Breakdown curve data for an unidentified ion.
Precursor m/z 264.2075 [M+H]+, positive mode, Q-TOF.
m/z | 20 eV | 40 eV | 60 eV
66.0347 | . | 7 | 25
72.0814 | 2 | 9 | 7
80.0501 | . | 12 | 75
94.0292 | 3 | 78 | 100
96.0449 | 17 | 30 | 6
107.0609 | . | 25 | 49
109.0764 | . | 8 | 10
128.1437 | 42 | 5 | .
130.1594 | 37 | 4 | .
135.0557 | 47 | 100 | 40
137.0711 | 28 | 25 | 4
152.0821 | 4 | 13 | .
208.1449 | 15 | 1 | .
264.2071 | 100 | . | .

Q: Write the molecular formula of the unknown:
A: C15H25N3O
Q: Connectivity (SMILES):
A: CCCCN(C(=O)c1cnc(C)nc1C)C(C)CC
Q: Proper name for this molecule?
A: N-(butan-2-yl)-N-butyl-2,4-dimethylpyrimidine-5-carboxamide
